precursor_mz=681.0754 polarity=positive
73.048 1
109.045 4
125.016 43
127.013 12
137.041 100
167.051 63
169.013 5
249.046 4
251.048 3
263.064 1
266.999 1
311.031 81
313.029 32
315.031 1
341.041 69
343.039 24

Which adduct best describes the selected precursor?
[2M+H]+
Neutral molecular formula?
C16H14ClFO3S
Is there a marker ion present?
109.045 = fluorobenzyl
Can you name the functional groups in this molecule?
benzene ring; aryl fluoride; aryl chloride
What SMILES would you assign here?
O=S(Cc1ccc(Cl)cc1)Cc1cc(F)cc2c1OCOC2
Proper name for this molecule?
8-{[(4-chlorophenyl)methanesulfinyl]methyl}-6-fluoro-2,4-dihydro-1,3-benzodioxine
Instrument:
Bruker timsTOF Pro 2
Energy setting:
20/40/60 eV combined
CCS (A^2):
242.3
